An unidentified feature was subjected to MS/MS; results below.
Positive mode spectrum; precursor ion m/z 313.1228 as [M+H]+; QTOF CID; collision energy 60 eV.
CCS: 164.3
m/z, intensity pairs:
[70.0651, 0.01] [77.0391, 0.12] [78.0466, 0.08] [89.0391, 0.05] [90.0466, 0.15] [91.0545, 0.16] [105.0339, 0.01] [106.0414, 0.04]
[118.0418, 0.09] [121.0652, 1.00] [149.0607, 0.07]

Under [M+H]+, neutral M equals 313.1228 - 1.0073 = 312.1155 Da.
50 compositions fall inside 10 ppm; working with C14H20N2O4S (+3.7 ppm; RDBE 6).
The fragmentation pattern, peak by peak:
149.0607 C9H9O2+, loss of C5H12N2O2S
121.0652 C8H9O+, loss of C6H12N2O3S
118.0418 C8H6O+, loss of C6H15N2O3S
91.0545 C7H7+, loss of C7H14N2O4S; benzyl/tropylium
90.0466 C7H6+, loss of C7H15N2O4S
78.0466 C6H6+, loss of C8H15N2O4S
77.0391 C6H5+, loss of C8H16N2O4S; phenyl
Final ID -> COC(=O)c1ccc(CN(C)S(=O)(=O)N2CCCC2)cc1 | C14H20N2O4S
